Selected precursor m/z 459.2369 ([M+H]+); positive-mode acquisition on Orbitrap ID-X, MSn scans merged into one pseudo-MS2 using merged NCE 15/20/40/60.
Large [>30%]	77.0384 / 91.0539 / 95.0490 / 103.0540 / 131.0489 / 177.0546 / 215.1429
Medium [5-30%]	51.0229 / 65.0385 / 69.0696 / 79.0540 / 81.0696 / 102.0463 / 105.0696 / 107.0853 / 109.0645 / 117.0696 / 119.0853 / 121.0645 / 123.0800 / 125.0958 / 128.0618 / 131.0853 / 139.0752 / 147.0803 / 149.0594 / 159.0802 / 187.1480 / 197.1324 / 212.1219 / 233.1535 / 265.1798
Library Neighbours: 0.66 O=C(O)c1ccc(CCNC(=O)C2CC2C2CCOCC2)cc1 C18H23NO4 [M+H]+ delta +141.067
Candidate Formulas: C22H38F4OS2 (-0.9 ppm), C26H34O7 (-1.8 ppm), C14H31F5N6O5 (+4.4 ppm); 77 CHNOPSFCl formulas within 5 ppm
Formula: C26H34O7
Precursor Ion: C26H35O7+
Class: Lipids and lipid-like molecules > Fatty Acyls > Fatty acids and conjugates
Name: fumagillin
Smiles: COC1C(OC(=O)C=CC=CC=CC=CC(=O)O)CCC2(CO2)C1C1(C)OC1CC=C(C)C
Main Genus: Aspergillus
